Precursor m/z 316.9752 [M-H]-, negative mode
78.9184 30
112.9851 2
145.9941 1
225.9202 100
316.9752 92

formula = C14H11BrN2S
diagnostic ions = 78.9184 = bromide
smiles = S=c1[nH]c2cc(Br)ccc2n1Cc1ccccc1
instrument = Orbitrap ID-X
collision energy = merged NCE 20/45/60
